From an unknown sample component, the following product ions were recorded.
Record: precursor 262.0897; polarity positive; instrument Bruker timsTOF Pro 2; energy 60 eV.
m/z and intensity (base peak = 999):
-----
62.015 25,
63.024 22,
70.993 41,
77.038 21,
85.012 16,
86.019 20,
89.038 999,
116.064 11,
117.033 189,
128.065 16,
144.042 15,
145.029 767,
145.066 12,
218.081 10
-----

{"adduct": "[M+H-H2O]+", "formula": "C14H17NO3S", "groups": "amide; alcohol; thioether; benzene ring; furan", "smiles": "CSCC(CCO)NC(=O)c1coc2ccccc12"}
